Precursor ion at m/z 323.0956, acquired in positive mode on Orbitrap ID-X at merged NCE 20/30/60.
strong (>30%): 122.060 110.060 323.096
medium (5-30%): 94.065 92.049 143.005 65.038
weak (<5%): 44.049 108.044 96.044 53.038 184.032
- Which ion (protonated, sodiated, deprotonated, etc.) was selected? [M+H]+
- Neutral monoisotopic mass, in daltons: 322.0884
- Which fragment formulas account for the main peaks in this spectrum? 143.005 C7H5ClF+, 122.060 C7H8NO+, 110.060 C6H8NO+, 94.065 C6H8N+, 92.049 C6H6N+, 44.049 C2H6N+
- Proposed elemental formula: C16H16ClFN2O2
- Rings/DBs: 9
- What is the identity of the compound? 2-(2-CHLORO-6-FLUOROPHENYL)-N-[(2-METHOXYPYRIDIN-3-YL)METHYL]-N-METHYLACETAMIDE
- SMILES: COc1ncccc1CN(C)C(=O)Cc1c(F)cccc1Cl
